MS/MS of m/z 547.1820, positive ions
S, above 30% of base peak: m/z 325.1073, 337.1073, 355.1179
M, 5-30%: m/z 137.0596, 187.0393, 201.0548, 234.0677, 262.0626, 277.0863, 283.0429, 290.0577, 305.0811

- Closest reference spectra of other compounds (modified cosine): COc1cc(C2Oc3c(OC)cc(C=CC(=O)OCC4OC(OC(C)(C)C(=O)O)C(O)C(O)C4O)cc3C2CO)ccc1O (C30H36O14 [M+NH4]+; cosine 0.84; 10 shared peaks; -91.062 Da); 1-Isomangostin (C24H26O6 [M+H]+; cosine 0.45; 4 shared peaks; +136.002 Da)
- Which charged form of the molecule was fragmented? [M+H]+
- Neutral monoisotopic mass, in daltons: 546.1737
- Formulas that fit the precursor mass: C27H30O12 (+1.8 ppm), C28H29ClF2N2O5 (+2.6 ppm), C24H39ClF3O2PS2 (-4.1 ppm); 301 CHNOPSFCl formulas within 5 ppm
- what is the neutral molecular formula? C27H30O12
- For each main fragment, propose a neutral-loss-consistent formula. 355.1179 C20H19O6+, 337.1073 C20H17O5+, 325.1073 C19H17O5+
- SMILES: COc1cc(C2Oc3c(OC)cc(C=CC(=O)OC4CC(O)(C(=O)O)CC(O)C4O)cc3C2CO)ccc1O
- Which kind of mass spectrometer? Orbitrap ID-X, MSn scans merged into one pseudo-MS2
- Which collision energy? NCE 15/20/40/60 merged
